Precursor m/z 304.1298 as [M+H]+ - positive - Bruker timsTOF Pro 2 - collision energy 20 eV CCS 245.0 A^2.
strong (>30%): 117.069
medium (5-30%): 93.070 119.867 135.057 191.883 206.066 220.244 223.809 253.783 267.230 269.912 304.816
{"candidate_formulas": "C10H20F3N3O2S (-1.0 ppm), C15H17N3O4 (+2.0 ppm), C12H21ClF3NO2 (+4.1 ppm), C16H18FN3S (+6.5 ppm), C8H22FN5O2S2 (+8.7 ppm); 37 CHNOPSFCl formulas within 10 ppm", "formula": "C15H17N3O4", "precursor_ion": "C15H18N3O4+", "smiles": "Cn1c(=O)[nH]c2ccc(C(=O)N3CCCC3CC(=O)O)cc21"}
